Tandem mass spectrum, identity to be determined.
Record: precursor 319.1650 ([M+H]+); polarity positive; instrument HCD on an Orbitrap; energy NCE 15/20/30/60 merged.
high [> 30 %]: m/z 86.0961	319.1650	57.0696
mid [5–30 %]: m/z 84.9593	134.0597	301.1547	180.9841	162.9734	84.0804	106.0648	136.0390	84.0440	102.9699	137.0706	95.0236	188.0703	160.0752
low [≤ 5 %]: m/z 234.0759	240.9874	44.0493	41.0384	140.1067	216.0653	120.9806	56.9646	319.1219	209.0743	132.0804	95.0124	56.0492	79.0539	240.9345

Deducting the [M+H]+ adduct from the precursor gives 319.1650 - 1.0073 = 318.1577 Da.
20 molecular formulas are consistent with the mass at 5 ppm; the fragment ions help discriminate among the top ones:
C15H24F2N2OS -0.1 ppm, 71%
C17H22N2O4 -0.7 ppm, 77%
C11H23N6O3P +2.5 ppm, 67%
C10H22N8O2S -2.9 ppm, 76%
C10H19FN8O3 +4.1 ppm, 69%
We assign C17H22N2O4, which fits the MS/MS peaks best (-0.7 ppm; RDBE = 8).
The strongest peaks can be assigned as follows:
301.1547 C17H21N2O3+, loss of water (H2O)
136.0390 C7H6NO2+, loss of C10H17NO2
134.0597 C8H8NO+, loss of C9H15NO3
106.0648 C7H8N+, loss of C10H15NO4
86.0961 C5H12N+, loss of C12H11NO4
84.0804 C5H10N+, loss of C12H13NO4
57.0696 C4H9+, loss of C13H14N2O4; butyl cation
Fragment-to-structure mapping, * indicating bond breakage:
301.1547 *C(=O)c1cc(NC(=O)C2CC(=O)N(CC(C)C)C2)ccc1C
136.0390 *Nc1ccc(*)c(C(=O)O)c1
106.0648 *Nc1ccc(C)c(*)c1
86.0961 *CN(*)CC(C)C
Confirmed: Cc1ccc(NC(=O)C2CC(=O)N(CC(C)C)C2)cc1C(=O)O (C17H22N2O4).
